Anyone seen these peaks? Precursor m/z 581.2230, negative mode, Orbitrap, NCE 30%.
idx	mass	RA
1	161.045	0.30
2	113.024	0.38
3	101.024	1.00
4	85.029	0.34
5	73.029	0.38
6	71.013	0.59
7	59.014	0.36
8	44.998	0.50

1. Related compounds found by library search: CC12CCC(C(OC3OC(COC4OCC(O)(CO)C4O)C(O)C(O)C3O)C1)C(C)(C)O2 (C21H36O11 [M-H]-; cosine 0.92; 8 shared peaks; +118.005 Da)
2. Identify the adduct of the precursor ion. [M+HCOO]-
3. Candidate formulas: C19H39F2N4O7PS (+0.5 ppm), C27H36O11 (-1.8 ppm), C18H30F2N10O7 (-3.5 ppm), C23H39Cl2FN6OS (-3.6 ppm); 199 CHNOPSFCl formulas within 5 ppm
4. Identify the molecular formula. C27H36O11
5. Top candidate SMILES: c1c(CCCO)cc2c(c1OC)OC(c1ccc(OC)c(OC)c1)C2COC1OC(CO)C(O)C(O)C1O
